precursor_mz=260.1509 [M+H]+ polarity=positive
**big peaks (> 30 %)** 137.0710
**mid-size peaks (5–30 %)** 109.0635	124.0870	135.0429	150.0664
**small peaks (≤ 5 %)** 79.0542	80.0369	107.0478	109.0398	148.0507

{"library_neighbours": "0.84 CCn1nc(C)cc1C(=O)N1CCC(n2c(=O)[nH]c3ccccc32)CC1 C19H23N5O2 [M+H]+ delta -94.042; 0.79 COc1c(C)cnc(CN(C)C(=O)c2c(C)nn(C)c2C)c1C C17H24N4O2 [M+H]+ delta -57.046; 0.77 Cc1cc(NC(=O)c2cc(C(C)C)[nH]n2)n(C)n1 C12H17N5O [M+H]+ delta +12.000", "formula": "C13H17N5O", "fragments": "150.0664 C7H8N3O+, 137.0710 C7H9N2O+, 135.0429 C6H5N3O+", "groups": "amide; pyridine; pyrazole", "smiles": "CNc1ccc(NC(=O)c2c(C)nn(C)c2C)cn1", "instrument": "Orbitrap ID-X", "collision_energy": "NCE 60%"}
